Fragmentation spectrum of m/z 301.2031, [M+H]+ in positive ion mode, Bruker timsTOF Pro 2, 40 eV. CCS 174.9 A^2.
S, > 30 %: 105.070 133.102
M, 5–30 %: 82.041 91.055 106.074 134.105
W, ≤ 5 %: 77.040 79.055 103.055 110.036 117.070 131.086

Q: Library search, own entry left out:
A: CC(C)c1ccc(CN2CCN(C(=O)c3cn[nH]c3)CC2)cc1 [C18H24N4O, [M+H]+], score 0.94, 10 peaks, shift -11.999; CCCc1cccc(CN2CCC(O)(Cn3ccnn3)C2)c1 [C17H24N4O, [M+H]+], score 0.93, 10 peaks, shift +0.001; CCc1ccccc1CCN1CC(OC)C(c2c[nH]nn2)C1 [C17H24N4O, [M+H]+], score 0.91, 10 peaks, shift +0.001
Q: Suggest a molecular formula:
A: C17H24N4O
Q: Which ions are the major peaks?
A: 133.102 C10H13+, 131.086 C10H11+, 105.070 C8H9+, 91.055 C7H7+, 82.041 C3H4N3+
Q: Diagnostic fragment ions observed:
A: 91.055 = benzyl/tropylium; 77.040 = phenyl
Q: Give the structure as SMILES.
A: CCc1ccc(CCNC(=O)Cc2nncn2C(C)C)cc1
Q: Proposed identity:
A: N-[2-(4-ethylphenyl)ethyl]-2-[4-(propan-2-yl)-4H-1,2,4-triazol-3-yl]acetamide
